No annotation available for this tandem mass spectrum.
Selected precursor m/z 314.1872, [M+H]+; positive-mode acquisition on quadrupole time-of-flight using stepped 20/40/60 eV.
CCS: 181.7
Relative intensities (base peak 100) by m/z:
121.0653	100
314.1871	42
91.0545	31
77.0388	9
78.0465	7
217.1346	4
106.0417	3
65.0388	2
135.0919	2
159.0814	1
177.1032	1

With [M+H]+ as the ion type, we get M = 314.1872 - 1.0073 = 313.1799.
Mass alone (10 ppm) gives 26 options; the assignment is C18H23N3O2, error +2.9 ppm, RDBE 9.
My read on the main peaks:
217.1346 C13H17N2O+, loss of C5H7NO
121.0653 C8H9O+, loss of C10H15N3O
91.0545 C7H7+, loss of C11H17N3O2; benzyl/tropylium
78.0465 C6H6+, loss of C12H18N3O2
77.0388 C6H5+, loss of C12H19N3O2; phenyl
Structure: COc1cccc(Cn2nc(C)c(C3CCCC(=O)N3)c2C)c1 (C18H23N3O2).
